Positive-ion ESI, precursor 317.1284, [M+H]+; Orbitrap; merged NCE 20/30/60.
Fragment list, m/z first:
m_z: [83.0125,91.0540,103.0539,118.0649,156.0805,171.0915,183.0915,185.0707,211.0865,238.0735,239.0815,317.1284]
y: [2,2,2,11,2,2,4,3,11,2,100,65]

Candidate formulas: C20H16N2O2 (-0.2 ppm), C11H25ClN2O4S (-3.9 ppm), C15H16F4N2O (+3.9 ppm), C9H19ClF2N6O2 (-4.7 ppm); 27 CHNOPSFCl formulas within 5 ppm
Chemical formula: C20H16N2O2
Fragment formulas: 239.0815 C14H11N2O2+, 211.0865 C13H11N2O+, 183.0915 C12H11N2+
What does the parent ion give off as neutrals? C6H6 (benzene) to 239.0815
Which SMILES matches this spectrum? c1ccccc1Cc1c(O)c(C#N)c(C)n(-c2ccccc2)c1=O
